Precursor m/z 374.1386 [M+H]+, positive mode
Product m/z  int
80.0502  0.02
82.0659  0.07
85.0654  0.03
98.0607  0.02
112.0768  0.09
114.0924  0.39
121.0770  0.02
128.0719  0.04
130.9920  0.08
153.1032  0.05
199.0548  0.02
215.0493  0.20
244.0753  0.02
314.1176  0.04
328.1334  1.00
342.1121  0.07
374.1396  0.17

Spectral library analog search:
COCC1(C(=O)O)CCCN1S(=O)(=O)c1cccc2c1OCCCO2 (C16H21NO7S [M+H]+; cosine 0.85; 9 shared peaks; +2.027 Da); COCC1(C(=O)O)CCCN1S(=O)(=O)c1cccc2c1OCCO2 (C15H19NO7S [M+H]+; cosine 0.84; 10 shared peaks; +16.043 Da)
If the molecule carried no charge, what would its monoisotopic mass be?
373.1308
Possible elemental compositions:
C15H20F5NO4 (+0.2 ppm), C10H22Cl2FN9O (+1.3 ppm), C15H23N3O6S (+1.5 ppm), C13H25F2N3O3S2 (+2.1 ppm), C10H25Cl2N9S (-4.7 ppm); 94 CHNOPSFCl formulas within 10 ppm
So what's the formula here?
C15H23N3O6S
Major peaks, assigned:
342.1121 C14H20N3O5S+, 328.1334 C14H22N3O4S+, 215.0493 C8H11N2O3S+, 153.1032 C8H13N2O+, 130.9920 C3H3N2O2S+, 114.0924 C6H12NO+, 112.0768 C6H10NO+, 82.0659 C5H8N+
Neutral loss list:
CH4O (methanol) to 342.1121, CH2O2 (formic acid (or H2O + CO)) to 328.1334
Record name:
2-(methoxymethyl)-1-{[1-(oxan-4-yl)-1H-pyrazol-4-yl]sulfonyl}pyrrolidine-2-carboxylic acid
Q: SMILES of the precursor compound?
COCC1(C(=O)O)CCCN1S(=O)(=O)c1cnn(C2CCOCC2)c1
MS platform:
Bruker timsTOF Pro 2
CE:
stepped 20/40/60 eV
CCS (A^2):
184.1
